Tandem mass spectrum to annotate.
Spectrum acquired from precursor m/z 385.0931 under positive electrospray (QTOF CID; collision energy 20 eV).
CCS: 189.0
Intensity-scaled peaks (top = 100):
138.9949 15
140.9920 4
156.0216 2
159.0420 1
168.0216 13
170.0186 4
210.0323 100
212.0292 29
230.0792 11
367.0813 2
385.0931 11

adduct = [M+H]+
formula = C18H16ClF3N2O2
rdbe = 10
groups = amide; benzene ring; trifluoromethyl; aryl chloride
smiles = O=C(CCNC(=O)c1ccccc1Cl)NCc1cccc(C(F)(F)F)c1
